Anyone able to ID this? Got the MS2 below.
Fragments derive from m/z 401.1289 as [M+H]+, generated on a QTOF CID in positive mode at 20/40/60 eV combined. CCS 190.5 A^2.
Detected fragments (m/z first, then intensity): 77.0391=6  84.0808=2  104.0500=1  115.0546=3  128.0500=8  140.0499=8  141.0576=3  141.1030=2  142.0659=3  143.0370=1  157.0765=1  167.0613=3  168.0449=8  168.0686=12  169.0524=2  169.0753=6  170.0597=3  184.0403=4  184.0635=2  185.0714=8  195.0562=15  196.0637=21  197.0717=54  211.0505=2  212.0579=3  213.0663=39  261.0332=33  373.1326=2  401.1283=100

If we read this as [M+H]+, the neutral should be 401.1289 - 1.0073 = 400.1216 Da.
Elemental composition C19H20N4O4S (+2.7 ppm, RDBE 12), picked from 181 formulas within 10 ppm.
Main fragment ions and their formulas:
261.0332 C12H9N2O3S+, loss of C7H12N2O
197.0717 C12H9N2O+, loss of C7H12N2O3S
195.0562 C12H7N2O+, loss of C7H14N2O3S
167.0613 C11H7N2+, loss of C8H14N2O4S
77.0391 C6H5+, loss of C13H16N4O4S; phenyl
Putative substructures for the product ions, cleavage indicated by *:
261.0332 *S(=O)(=O)c1cnc2onc(-c3ccccc3)c2c1
197.0717 *c1cnc2onc(-c3ccccc3)c2c1
195.0562 *c1cnc2onc(-c3ccccc3)c2c1
77.0391 *c1ccccc1
On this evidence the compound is 4-({3-phenyl-[1,2]oxazolo[5,4-b]pyridin-5-yl}sulfonyl)-3-(propan-2-yl)piperazin-2-one (C19H20N4O4S), SMILES CC(C)C1C(=O)NCCN1S(=O)(=O)c1cnc2onc(-c3ccccc3)c2c1.
